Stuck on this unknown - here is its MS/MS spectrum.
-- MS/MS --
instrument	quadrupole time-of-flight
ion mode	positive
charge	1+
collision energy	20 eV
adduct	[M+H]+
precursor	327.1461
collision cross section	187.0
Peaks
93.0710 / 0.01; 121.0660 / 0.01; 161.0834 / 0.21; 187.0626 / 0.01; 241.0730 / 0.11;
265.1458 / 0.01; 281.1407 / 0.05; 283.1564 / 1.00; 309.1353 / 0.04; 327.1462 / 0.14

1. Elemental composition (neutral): C17H18N4O3
2. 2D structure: O=C(O)C1(C(=O)Nc2cccc(-c3nnc[nH]3)c2)CC2(CCC2)C1
